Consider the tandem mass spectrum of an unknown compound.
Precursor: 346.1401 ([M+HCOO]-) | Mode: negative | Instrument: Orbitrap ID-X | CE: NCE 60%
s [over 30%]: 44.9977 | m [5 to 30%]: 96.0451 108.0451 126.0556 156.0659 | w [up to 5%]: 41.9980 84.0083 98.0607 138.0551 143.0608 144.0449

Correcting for [M+HCOO]-, the parent compound comes out at 346.1401 - 44.9982 = 301.1419 Da.
Within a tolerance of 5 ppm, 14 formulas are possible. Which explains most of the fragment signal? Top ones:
C10H20N7O2P +1.0 ppm, 100%
C14H21F2N3S -1.8 ppm, 100%
C16H19N3O3 -2.5 ppm, 100%
Parsimony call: C16H19N3O3 (-2.5 ppm, RDBE 9) beats C10H20N7O2P, which covers the fragments equally but needs more heteroatom kinds.
What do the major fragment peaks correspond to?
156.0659 C7H10NO3-, loss of C10H10N2O2
144.0449 C9H6NO-, loss of C8H14N2O4
143.0608 C9H7N2-, loss of C8H13NO5
126.0556 C6H8NO2-, loss of C11H12N2O3
108.0451 C6H6NO-, loss of C11H14N2O4
98.0607 C5H8NO-, loss of C12H12N2O4
96.0451 C5H6NO-, loss of C12H14N2O4
41.9980 CNO-, loss of C16H20N2O4; cyanate
Taken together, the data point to O=C(NCC(O)c1ccc(-n2cccn2)cc1)C1CCOC1 (C16H19N3O3).
